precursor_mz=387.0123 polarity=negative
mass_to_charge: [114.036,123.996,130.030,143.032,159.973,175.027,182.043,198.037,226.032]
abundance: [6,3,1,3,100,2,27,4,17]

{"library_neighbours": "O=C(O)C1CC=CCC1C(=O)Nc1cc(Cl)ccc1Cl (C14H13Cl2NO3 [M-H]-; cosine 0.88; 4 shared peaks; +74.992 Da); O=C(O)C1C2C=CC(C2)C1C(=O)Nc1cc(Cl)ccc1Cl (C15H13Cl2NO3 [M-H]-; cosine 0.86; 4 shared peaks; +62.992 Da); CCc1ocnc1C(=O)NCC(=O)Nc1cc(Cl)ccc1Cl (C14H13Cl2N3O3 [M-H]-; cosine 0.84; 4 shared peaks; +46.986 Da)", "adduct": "[M-H]-", "neutral_mass": "388.0193", "formula": "C16H12Cl2F2N2O3", "precursor_ion": "C16H11Cl2F2N2O3-", "fragments": "226.032 C10H6F2NO3-, 198.037 C9H6F2NO2-, 182.043 C9H6F2NO-, 159.973 C6H4Cl2N-, 123.996 C6H3ClN-", "groups": "amide; benzene ring; aryl chloride", "smiles": "O=C(CNC(=O)c1ccc(OC(F)F)cc1)Nc1cc(Cl)ccc1Cl", "instrument": "Bruker timsTOF Pro 2", "collision_energy": "40 eV", "ccs": "185.3"}
